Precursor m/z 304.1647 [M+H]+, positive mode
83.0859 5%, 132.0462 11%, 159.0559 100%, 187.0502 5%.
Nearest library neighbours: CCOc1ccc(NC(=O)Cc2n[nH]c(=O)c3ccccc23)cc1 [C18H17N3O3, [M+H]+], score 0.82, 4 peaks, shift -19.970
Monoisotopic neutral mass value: 303.1583
Chemical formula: C16H21N3O3
Substructures: amide, alcohol, benzene ring
Any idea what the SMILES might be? CC(C)(O)C(C)(C)NC(=O)Cn1ncc2ccccc2c1=O
Which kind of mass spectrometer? Bruker timsTOF Pro 2
CE: 40 eV
Collision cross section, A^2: 255.8
